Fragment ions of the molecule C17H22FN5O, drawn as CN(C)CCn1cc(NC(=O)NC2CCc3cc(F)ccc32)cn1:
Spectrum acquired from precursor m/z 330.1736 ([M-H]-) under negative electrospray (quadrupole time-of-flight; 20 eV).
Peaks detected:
133.0443|8 = C9H6F-
148.0564|100 = C9H7FN-
150.0716|3 = C9H9FN-
153.1140|56 = C7H13N4-
176.0516|16 = C10H7FNO-
330.1739|69 = C17H21FN5O-
